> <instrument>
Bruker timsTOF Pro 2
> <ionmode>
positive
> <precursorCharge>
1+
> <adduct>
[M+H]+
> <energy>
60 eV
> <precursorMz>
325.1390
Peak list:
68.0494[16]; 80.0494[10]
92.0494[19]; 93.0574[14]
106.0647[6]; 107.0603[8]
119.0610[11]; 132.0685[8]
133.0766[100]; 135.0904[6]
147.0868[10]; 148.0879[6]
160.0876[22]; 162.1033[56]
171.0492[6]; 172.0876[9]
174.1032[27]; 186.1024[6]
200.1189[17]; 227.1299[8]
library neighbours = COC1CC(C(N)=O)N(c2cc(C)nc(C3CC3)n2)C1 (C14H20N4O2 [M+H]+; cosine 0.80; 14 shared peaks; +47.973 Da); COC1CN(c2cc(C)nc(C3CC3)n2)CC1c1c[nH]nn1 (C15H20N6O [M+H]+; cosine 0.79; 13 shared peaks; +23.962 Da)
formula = C14H15F3N6
fragments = 174.1032 C10H12N3+, 162.1033 C9H12N3+, 133.0766 C8H9N2+
smiles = FC(F)(F)c1nnc2n1CCN(c1cc(C)nc(C3CC3)n1)C2
